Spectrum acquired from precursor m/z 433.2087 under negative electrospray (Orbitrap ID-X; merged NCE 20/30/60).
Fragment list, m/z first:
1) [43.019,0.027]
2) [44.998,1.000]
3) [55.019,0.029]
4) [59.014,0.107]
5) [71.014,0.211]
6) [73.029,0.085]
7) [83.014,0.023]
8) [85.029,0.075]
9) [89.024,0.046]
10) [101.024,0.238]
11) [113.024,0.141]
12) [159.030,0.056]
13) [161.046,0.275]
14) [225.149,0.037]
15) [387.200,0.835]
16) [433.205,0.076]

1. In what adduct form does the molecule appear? [M+HCOO]-
2. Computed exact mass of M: 388.2097
3. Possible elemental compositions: C12H32N6O6S (+0.2 ppm), C19H32O8 (+2.0 ppm), C19H31F2N2O2P (+3.5 ppm); 35 CHNOPSFCl formulas within 5 ppm
4. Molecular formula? C19H32O8
5. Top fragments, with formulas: 161.046 C6H9O5-; 101.024 C4H5O3-; 44.998 CHO2-
6. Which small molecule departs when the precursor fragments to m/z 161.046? C14H24O5
7. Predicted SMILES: C1(C)(C)CC(O)C(OC2OC(CO)C(O)C(O)C2O)C(C)=C1CCC(C)=O
